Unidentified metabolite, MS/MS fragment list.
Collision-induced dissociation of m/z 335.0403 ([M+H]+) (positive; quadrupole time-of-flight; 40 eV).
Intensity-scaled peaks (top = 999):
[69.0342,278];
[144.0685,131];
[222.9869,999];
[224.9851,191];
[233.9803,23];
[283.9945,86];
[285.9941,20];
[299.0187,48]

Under [M+H]+, neutral M equals 335.0403 - 1.0073 = 334.0330 Da.
The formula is C15H15BrN2O2 (+4.0 ppm, RDBE 9).
Fragment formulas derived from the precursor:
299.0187 C15H12BrN2+, loss of two waters (H4O2)
283.9945 C14H9BrN2+, loss of CH7O2
222.9869 C9H8BrN2+, loss of C6H8O2
144.0685 C9H8N2+, loss of C6H8BrO2
69.0342 C4H5O+, loss of C11H11BrN2O
Parts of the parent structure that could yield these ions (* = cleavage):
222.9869 *Nc1ccc(Br)c2cccnc12
144.0685 *Nc1ccc(*)c2cccnc12
69.0342 *C1CCOC1
What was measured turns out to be O=C(CC1CCOC1)Nc1ccc(Br)c2cccnc12, i.e. C15H15BrN2O2.
Mirror-image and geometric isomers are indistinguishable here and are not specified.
